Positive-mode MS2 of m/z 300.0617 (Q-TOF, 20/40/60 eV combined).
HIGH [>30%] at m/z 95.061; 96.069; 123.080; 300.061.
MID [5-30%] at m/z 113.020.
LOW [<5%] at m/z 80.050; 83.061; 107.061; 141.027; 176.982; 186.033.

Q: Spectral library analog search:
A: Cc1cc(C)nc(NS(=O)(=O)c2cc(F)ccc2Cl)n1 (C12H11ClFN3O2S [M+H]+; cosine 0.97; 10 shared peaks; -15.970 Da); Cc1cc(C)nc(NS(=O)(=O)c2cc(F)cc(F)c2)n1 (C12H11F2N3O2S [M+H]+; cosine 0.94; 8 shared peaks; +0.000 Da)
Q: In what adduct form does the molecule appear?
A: [M+H]+
Q: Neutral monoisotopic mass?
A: 299.0540
Q: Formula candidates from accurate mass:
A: C7H14F4NO5P (-0.5 ppm), C12H11F2N3O2S (+1.4 ppm), C7H12ClF2N7S (+4.3 ppm); 53 CHNOPSFCl formulas within 10 ppm
Q: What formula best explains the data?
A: C12H11F2N3O2S
Q: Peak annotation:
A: 186.033 C6H8N3O2S+; 176.982 C6H3F2O2S+; 113.020 C6H3F2+
Q: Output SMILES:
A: Cc1cc(C)nc(NS(=O)(=O)c2cccc(F)c2F)n1
